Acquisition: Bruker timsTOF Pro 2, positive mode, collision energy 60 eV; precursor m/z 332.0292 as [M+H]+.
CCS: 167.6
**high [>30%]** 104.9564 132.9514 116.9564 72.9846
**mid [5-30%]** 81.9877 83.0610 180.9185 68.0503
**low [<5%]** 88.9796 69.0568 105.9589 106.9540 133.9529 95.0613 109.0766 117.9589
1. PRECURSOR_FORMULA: C12H15ClN3O2S2+
2. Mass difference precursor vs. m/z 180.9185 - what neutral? C8H13N3
3. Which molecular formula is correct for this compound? C12H14ClN3O2S2
4. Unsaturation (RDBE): 7
5. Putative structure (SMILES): Cc1cnn(C2CCN(S(=O)(=O)c3sccc3Cl)C2)c1
6. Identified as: 1-{1-[(3-chlorothiophen-2-yl)sulfonyl]pyrrolidin-3-yl}-4-methyl-1H-pyrazole
